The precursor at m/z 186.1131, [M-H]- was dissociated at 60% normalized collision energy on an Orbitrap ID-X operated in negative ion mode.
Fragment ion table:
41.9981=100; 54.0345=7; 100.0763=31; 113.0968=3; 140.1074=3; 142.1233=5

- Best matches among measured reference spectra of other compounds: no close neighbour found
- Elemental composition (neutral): C9H17NO3
- Fragment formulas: 142.1233 C8H16NO-, 140.1074 C8H14NO-, 113.0968 C7H13O-, 100.0763 C5H10NO-, 54.0345 C3H4N-, 41.9981 CNO-
- Characteristic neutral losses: CO2 (carbon dioxide) to 142.1233; CH2O2 (formic acid (or H2O + CO)) to 140.1074
- State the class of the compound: Organic acids and derivatives > Carboxylic acids and derivatives > Amino acids, peptides, and analogues
- Molecular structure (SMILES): CC(C)(C)C(=O)NCCCC(=O)O
- Name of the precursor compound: Pivagabine
